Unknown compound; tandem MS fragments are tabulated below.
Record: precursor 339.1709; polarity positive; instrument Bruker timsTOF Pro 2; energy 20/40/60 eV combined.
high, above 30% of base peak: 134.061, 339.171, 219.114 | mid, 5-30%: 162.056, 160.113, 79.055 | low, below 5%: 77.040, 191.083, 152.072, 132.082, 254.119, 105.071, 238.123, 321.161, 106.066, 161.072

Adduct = [M+H]+
Fragments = 219.114 C12H15N2O2+, 162.056 C9H8NO2+, 134.061 C8H8NO+
Formula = C20H22N2O3
Groups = amide, benzene ring, pyridine
Smiles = O=C(c1cc2c(cn1)OCCC2)N1CCCOC(c2ccccc2)C1
